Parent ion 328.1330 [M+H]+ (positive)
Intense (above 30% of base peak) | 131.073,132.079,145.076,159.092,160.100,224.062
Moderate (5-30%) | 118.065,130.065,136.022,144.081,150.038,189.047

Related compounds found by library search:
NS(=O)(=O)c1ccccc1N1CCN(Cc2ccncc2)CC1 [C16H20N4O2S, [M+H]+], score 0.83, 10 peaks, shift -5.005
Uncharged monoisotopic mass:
327.1253
Composition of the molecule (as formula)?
C14H21N3O4S
What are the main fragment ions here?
224.062 C10H12N2O2S+, 160.100 C10H12N2+, 159.092 C10H11N2+, 150.038 C8H8NS+, 136.022 C7H6NS+, 132.079 C9H10N+, 131.073 C9H9N+, 130.065 C9H8N+
Inferred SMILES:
c1cccc(S(=O)(=O)NC)c1N1CCN(C(C)C(=O)O)CC1
Which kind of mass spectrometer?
Bruker timsTOF Pro 2
Energy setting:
40 eV
Collision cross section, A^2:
167.9
